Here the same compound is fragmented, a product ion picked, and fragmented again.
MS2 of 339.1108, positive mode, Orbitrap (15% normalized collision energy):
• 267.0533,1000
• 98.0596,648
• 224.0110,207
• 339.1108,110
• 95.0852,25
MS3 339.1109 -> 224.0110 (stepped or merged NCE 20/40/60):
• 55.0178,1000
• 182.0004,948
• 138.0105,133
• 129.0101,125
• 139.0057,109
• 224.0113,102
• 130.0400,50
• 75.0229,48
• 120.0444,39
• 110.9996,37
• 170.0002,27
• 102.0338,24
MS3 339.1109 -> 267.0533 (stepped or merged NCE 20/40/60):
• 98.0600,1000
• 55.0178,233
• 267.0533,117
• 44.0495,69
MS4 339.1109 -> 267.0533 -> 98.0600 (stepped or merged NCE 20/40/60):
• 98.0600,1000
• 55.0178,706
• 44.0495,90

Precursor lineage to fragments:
C16H20ClN2O4+ -(C6H13NO)-> C10H7ClNO3+
C16H20ClN2O4+ -(C4H8O)-> C12H12ClN2O3+ -(C7H4ClNO2)-> C5H8NO+
Q: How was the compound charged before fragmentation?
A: [M+H]+
Q: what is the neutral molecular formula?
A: C16H19ClN2O4
Q: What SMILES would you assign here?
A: CC1(C)COCCN1C(=O)CCn1c(=O)oc2cc(Cl)ccc21
